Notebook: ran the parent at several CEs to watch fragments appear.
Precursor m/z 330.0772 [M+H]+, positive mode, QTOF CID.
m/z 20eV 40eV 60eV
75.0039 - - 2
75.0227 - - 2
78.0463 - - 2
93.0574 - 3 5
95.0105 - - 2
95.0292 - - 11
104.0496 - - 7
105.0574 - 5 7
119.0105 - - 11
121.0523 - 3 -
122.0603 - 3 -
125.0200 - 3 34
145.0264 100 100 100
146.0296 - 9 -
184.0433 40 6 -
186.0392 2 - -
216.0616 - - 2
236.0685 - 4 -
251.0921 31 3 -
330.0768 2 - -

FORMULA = C15H14F3NO2S
SMILES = Cc1ccc(NCc2cc(F)c(F)c(F)c2)cc1S(C)(=O)=O
